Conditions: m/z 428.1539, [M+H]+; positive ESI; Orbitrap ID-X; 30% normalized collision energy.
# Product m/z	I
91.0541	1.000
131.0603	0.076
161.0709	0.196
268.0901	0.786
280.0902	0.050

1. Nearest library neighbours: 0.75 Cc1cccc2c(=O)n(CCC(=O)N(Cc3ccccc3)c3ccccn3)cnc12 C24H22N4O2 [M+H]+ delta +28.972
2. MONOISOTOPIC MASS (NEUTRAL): 427.1467
3. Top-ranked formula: C24H21N5OS
4. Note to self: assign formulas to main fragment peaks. 268.0901 C15H14N3S+; 161.0709 C9H9N2O+; 91.0541 C7H7+
5. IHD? 17
6. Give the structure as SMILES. Cc1[nH]c(=O)c(C#N)c(C)c1CSc1nnc(-c2ccccc2)n1Cc1ccccc1
